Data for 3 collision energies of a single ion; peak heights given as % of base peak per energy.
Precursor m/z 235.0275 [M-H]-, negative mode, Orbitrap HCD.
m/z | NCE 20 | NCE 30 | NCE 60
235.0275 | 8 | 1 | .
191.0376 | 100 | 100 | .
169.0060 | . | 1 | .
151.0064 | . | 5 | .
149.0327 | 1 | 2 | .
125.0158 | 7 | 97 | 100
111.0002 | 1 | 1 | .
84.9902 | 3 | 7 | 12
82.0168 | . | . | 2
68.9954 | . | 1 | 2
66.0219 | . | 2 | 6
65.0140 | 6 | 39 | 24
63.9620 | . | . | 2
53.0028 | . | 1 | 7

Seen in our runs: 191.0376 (C10H8ClN2-) tops the low-energy scan, 125.0158 (C7H6Cl-) tops the high-energy scan.
So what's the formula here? C11H9ClN2O2
Elucidated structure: O=C(O)c1cnn(Cc2ccc(Cl)cc2)c1
